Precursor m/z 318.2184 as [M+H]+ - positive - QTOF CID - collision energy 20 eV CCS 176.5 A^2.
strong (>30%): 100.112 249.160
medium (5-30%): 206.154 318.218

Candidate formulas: C11H27N9S (+0.3 ppm), C18H27N3O2 (+2.5 ppm), C16H32NO3P (-2.7 ppm), C13H27F4N3O (+6.6 ppm), C15H31N3O2S (-8.1 ppm); 12 CHNOPSFCl formulas within 10 ppm. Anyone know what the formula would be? C18H27N3O2. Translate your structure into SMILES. C=C1CN(C(=O)NCc2ccccc2OCCN(CC)CC)C1. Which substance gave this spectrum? N-({2-[2-(diethylamino)ethoxy]phenyl}methyl)-3-methylideneazetidine-1-carboxamide.
